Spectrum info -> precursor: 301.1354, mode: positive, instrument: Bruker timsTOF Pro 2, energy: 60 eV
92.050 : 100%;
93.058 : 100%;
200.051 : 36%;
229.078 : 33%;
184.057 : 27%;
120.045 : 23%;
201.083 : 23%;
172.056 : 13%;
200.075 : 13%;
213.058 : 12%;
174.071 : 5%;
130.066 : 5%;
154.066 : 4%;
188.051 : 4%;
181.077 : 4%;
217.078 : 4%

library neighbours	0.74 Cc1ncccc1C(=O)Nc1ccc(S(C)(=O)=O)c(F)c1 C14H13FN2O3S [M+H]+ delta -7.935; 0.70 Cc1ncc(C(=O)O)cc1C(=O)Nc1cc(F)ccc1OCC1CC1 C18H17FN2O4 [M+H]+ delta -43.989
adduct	[M+H]+
neutral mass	300.1274
candidate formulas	C10H17FN8S (+0.1 ppm), C11H23Cl2FN4 (-0.9 ppm), C14H18F2N2O3 (-1.4 ppm), C17H17FN2O2 (+2.4 ppm), C16H22ClFO2 (-3.7 ppm); 35 CHNOPSFCl formulas within 10 ppm
formula	C17H17FN2O2
rdbe	10
name	N-[2-(cyclopropylmethoxy)-5-fluorophenyl]-2-methylpyridine-3-carboxamide
smiles	Cc1ncccc1C(=O)Nc1cc(F)ccc1OCC1CC1
